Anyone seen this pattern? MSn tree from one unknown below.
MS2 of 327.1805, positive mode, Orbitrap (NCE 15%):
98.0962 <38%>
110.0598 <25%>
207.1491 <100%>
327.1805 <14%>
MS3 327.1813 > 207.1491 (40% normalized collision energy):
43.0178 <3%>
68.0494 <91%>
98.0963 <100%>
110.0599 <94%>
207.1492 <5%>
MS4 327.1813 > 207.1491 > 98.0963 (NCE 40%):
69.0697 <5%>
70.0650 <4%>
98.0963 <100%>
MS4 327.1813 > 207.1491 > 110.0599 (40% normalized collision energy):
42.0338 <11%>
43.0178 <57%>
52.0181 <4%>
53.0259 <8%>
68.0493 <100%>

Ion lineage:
C18H23N4O2+ -(C6H4N2O)-> C12H19N2O+ -(C6H7NO)-> C6H12N+
C18H23N4O2+ -(C6H4N2O)-> C12H19N2O+ -(C6H11N)-> C6H8NO+
Adduct: [M+H]+
Formula: C18H22N4O2
Smiles: Cc1noc(C)c1CN1CCC(COc2cc(C#N)ccn2)CC1
